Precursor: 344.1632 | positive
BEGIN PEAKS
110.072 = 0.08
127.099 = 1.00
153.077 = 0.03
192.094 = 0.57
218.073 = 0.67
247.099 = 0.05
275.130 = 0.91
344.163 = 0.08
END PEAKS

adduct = [M+H]+
formula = C16H18FN7O
rdbe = 11
name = 3-[1-(3-fluorophenyl)-5-methyl-1H-pyrazol-3-yl]-1-[3-(1H-1,2,3-triazol-1-yl)propyl]urea
smiles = Cc1cc(NC(=O)NCCCn2ccnn2)nn1-c1cccc(F)c1
instrument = Bruker timsTOF Pro 2
collision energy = 20 eV
ccs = 181.7
